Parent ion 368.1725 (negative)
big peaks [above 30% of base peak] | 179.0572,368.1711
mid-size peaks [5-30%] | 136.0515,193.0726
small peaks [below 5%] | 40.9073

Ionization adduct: [M-H]-
Mass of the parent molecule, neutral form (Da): 369.1801
What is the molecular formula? C19H23N5O3
Looking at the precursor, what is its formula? C19H22N5O3-
Assigned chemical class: Purines and purine derivatives
Inferred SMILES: c1cc(NC(=O)Cn2cnc3c2c(=O)n(C)c(=O)n3C)ccc1C(C)CC
Instrument: Orbitrap ID-X
Which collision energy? NCE 20%
